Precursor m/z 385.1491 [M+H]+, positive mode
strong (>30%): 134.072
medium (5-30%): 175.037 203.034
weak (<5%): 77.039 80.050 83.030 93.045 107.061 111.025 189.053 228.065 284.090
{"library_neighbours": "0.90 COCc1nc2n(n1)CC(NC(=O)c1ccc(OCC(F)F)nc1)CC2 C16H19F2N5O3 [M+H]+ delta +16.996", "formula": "C17H19F3N4O3", "smiles": "COCc1nc2n(n1)CC(NC(=O)c1cccc(OCC(F)(F)F)c1)CC2", "name": "N-[2-(methoxymethyl)-5H,6H,7H,8H-[1,2,4]triazolo[1,5-a]pyridin-6-yl]-3-(2,2,2-trifluoroethoxy)benzamide", "instrument": "Bruker timsTOF Pro 2", "collision_energy": "60 eV", "ccs": "193.4"}
